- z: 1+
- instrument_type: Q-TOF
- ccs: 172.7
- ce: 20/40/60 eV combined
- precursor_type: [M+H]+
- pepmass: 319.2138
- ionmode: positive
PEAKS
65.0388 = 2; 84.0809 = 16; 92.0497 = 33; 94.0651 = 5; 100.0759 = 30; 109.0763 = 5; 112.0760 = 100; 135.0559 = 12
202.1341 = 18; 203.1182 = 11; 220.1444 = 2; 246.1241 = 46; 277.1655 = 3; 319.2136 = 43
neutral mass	318.2056
precursor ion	C17H27N4O2+
diagnostic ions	84.0809 = tetrahydropyridinium (piperidine type)
formula	C17H26N4O2
smiles	CC(C)N(C)C(=O)N1CCC(C(=O)NCc2cccnc2)CC1
name	N1-methyl-N1-(propan-2-yl)-N4-[(pyridin-3-yl)methyl]piperidine-1,4-dicarboxamide
